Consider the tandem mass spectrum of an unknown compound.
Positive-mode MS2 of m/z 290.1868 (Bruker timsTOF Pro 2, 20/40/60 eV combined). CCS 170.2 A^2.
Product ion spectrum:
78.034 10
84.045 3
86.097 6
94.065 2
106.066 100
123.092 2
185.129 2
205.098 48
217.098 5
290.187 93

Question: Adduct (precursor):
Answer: [M+H]+
Question: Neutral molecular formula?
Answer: C16H23N3O2
Question: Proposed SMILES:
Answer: C(CNC(=O)C1CC(=O)N(CC(C)C)C1)c1ccccn1
